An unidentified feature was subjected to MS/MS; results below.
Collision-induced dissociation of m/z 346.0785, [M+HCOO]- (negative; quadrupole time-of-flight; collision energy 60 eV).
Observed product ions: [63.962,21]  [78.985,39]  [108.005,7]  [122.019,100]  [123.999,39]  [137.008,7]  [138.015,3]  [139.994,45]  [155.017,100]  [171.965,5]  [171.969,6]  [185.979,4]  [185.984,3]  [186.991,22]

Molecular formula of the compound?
C13H19NO3S2
Which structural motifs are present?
amide; thioether; benzene ring
Canonical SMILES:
CC(C)CNC(=O)CSc1ccc(S(C)(=O)=O)cc1
Common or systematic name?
2-[(4-methanesulfonylphenyl)sulfanyl]-N-(2-methylpropyl)acetamide
